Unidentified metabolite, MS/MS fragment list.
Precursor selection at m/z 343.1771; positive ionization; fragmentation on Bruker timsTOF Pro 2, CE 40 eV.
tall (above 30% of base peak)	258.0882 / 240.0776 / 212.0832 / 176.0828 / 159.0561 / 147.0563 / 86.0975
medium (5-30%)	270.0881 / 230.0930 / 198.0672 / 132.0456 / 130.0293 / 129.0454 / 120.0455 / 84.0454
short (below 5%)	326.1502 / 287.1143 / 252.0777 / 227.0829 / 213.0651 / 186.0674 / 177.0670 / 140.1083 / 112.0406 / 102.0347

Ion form [M+H]+; neutral M computed as 343.1771 - 1.0073 = 342.1698.
Mass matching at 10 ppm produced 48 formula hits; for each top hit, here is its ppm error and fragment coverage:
C11H22N10OS -0.2 ppm, 89%
C18H22N4O3 +1.8 ppm, 99%
C11H19FN10O2 +6.4 ppm, 95%
C18H22N4O3 explains the most fragment signal, so it is taken as the formula (+1.8 ppm, 10 rings plus double bonds).
Breaking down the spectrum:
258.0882 C13H12N3O3+, loss of C5H11N
240.0776 C13H10N3O2+, loss of C5H13NO
212.0832 C12H10N3O+, loss of C6H13NO2
176.0828 C9H10N3O+, loss of C9H13NO2
159.0561 C9H7N2O+, loss of C9H16N2O2
147.0563 C8H7N2O+, loss of C10H16N2O2
86.0975 C5H12N+, loss of C13H11N3O3
Formula C18H22N4O3 - structure CC(C)CN1CC(C(=O)NCc2nc3ccccc3c(=O)[nH]2)CC1=O.
